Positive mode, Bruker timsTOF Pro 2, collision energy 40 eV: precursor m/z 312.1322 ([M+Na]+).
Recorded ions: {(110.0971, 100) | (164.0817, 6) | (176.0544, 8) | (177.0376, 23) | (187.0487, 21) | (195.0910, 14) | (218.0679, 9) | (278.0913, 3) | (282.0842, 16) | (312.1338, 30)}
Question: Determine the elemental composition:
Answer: C15H19N3O3
Question: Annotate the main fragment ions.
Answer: 282.0842 C13H13N3NaO3+; 218.0679 C12H9N3Na+; 187.0487 C8H8N2NaO2+; 164.0817 C8H10N3O+; 110.0971 C7H12N+
Question: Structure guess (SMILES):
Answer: COC(=O)c1cccc(NC(=O)CN2CC3CCC3C2)n1
Question: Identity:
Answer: methyl 6-{2-[(1R,5S)-3-azabicyclo[3.2.0]heptan-3-yl]acetamido}pyridine-2-carboxylate
